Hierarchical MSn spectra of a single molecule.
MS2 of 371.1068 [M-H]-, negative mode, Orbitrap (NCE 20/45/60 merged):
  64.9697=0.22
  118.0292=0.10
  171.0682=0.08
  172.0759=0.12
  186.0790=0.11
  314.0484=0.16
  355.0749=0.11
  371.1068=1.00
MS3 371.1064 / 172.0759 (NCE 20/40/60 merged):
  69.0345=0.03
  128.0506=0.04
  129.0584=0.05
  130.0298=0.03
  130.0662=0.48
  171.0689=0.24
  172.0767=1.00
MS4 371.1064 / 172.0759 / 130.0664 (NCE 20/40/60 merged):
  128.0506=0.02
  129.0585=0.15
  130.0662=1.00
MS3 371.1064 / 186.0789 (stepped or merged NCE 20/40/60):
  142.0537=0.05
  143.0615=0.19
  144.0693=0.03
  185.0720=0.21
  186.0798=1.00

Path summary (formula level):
C19H19N2O4S-, minus C8H9NO3S gives C11H10NO-, minus C2H2O gives C9H8N-
{"formula": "C19H20N2O4S", "smiles": "COc1ccc(CNS(=O)(=O)c2ccc(-c3c(C)noc3C)cc2)cc1", "name": "4-(3,5-DIMETHYL-1,2-OXAZOL-4-YL)-N-[(4-METHOXYPHENYL)METHYL]BENZENE-1-SULFONAMIDE"}
